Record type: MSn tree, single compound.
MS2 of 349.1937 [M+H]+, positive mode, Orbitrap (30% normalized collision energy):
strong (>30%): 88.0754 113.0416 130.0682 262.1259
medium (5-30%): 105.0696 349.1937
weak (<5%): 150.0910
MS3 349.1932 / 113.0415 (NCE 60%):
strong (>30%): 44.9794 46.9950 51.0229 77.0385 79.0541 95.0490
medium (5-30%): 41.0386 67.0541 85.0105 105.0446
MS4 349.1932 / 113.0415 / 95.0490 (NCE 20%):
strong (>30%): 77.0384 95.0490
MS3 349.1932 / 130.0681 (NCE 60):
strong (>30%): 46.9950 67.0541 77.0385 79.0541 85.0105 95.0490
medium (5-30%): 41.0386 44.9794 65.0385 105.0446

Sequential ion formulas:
C19H29N2O2S+, minus C13H20N2O2 gives C6H9S+
C19H29N2O2S+, minus C13H17NO2 gives C6H12NS+
Assigned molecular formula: C19H28N2O2S. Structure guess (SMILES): Cc1cccc(CC(=O)NCC2(N3CCOCC3)CCSCC2)c1.
